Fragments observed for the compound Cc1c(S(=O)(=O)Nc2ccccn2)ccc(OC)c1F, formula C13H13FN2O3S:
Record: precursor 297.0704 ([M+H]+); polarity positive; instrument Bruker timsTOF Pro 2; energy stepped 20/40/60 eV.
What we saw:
297.072 (100, C13H14FN2O3S+), 203.018 (41, C8H8FO3S+), 139.056 (39, C8H8FO+), 231.094 (19), 94.054 (17), 109.046 (16, C7H6F+), 155.051 (16), 96.038 (14, C6H5F+), 216.071 (13), 157.007 (8), 124.033 (8, C7H5FO+), 187.067 (7), 83.030 (6), 167.062 (5)
CCS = 163.6
